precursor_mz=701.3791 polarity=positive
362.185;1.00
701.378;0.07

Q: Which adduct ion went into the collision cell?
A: [2M+Na]+
Q: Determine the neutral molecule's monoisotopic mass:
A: 339.1947
Q: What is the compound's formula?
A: C20H25N3O2
Q: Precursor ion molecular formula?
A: C40H50N6NaO4+
Q: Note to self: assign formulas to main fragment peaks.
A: 362.185 C20H25N3NaO2+
Q: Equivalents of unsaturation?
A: 10
Q: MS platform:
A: Bruker timsTOF Pro 2
Q: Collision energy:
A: 20 eV
Q: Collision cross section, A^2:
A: 268.9
